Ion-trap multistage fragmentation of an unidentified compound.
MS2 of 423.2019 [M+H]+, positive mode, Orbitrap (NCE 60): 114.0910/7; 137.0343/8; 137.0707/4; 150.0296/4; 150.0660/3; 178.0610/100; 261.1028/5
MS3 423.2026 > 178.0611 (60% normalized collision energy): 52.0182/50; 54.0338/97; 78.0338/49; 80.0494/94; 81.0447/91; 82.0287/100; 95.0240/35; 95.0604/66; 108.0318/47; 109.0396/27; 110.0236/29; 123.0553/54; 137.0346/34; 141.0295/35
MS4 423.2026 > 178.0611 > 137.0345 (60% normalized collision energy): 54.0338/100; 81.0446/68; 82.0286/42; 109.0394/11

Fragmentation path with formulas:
C23H27N4O4+ -(C15H19NO2)-> C8H8N3O2+ -(C2H3N)-> C6H5N2O2+
Q: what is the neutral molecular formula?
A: C23H26N4O4
Q: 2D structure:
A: COc1ccc2ccccc2c1C1NC(=O)NC2=C1C(=O)N(CCN1CCOCC1)C2
